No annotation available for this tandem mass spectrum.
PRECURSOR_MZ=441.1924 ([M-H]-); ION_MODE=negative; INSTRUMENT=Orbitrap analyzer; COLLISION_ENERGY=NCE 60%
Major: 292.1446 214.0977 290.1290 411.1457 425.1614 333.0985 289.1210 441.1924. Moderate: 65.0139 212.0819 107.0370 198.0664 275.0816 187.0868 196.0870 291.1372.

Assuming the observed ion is [M-H]-, M is 441.1924 + 1.0073 = 442.1997 Da.
Searched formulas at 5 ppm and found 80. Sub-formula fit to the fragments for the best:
C21H27ClN8O +0.1 ppm, 100%
C16H24F2N10O3 -0.9 ppm, 100%
C26H26N4O3 -1.8 ppm, 100%
C17H28FN8O3P -2.1 ppm, 100%
Fragment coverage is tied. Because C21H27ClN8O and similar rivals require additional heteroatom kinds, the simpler C26H26N4O3 is chosen (-1.8 ppm; RDBE 16).
Fragment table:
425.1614 C25H21N4O3-, loss of CH4
411.1457 C24H19N4O3-, loss of C2H6
292.1446 C18H18N3O-, loss of C8H7NO2
290.1290 C18H16N3O-, loss of C8H9NO2
214.0977 C12H12N3O-, loss of C14H13NO2
Fragment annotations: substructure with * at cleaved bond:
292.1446 *c1cnn2c1NC1=C(C(=O)CC(C)(C)C1)C2c1ccccc1
290.1290 *c1cnn2c1NC1=C(C(=O)CC(C)(C)C1)C2c1ccccc1
214.0977 *c1cnn2c1NC1=C(C(=O)CC(C)(C)C1)C2*
Confirmed: COc1cccc(NC(=O)c2cnn3c2NC2=C(C(=O)CC(C)(C)C2)C3c2ccccc2)c1 (C26H26N4O3).
This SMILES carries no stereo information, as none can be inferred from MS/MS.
